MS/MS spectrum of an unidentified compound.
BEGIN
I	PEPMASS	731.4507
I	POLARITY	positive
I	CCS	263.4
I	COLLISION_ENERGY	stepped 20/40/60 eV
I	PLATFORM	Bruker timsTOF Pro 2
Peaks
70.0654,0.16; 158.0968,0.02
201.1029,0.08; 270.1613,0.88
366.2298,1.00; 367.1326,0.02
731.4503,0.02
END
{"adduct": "[2M+H]+", "formula": "C21H27N5O", "groups": "urea, benzene ring, indole, pyrrolidine, pyrazole", "smiles": "Cc1n[nH]c(C)c1C1CCCN1C(=O)NCCc1c[nH]c2c(C)cccc12"}
